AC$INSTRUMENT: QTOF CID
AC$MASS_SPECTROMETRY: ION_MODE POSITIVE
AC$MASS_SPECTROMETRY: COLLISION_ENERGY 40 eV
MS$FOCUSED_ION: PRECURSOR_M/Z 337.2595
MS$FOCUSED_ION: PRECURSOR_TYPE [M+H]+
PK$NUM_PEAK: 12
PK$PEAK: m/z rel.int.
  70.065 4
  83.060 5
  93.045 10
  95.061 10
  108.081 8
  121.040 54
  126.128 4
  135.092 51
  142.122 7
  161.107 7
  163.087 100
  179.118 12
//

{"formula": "C18H32N4O2", "groups": "secondary amine, tertiary amine, morpholine, pyrazole", "smiles": "Cn1cc(C2OCCCC2CNCCN2CCOCC2(C)C)cn1"}
